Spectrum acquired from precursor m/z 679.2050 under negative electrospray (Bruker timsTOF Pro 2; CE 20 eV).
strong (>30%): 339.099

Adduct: [2M-H]-
Formula: C18H16N2O5
Fragments: 339.099 C18H15N2O5-
Rdbe: 12
